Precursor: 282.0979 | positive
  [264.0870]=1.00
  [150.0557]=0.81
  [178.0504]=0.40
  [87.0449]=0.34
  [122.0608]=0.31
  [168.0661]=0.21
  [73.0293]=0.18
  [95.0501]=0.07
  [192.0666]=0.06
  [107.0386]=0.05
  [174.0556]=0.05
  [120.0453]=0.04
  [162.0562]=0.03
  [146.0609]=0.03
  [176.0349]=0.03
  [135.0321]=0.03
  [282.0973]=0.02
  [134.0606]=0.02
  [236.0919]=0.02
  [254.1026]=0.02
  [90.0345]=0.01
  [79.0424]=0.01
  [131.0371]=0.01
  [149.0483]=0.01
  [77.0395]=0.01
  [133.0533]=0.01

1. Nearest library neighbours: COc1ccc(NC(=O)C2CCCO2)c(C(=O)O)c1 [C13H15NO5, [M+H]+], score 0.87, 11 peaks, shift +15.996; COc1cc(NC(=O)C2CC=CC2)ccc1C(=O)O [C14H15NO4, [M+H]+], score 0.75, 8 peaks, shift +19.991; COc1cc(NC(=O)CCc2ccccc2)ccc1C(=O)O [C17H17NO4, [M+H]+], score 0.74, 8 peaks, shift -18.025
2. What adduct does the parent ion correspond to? [M+H]+
3. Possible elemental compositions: C9H12ClN9 (+0.7 ppm), C13H15NO6 (+2.4 ppm), C13H16ClN3O2 (-8.8 ppm); 23 CHNOPSFCl formulas within 10 ppm
4. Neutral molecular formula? C13H15NO6
5. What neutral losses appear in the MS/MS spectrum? H2O (water) to 264.0870
6. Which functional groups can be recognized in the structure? carboxylic acid, amide, methoxy, benzene ring
7. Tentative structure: COc1ccc(NC(=O)C2COCCO2)c(C(=O)O)c1
8. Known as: 2-(1,4-dioxane-2-amido)-5-methoxybenzoic acid
9. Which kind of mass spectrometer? Bruker timsTOF Pro 2
10. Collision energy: stepped 20/40/60 eV
11. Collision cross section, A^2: 159.3
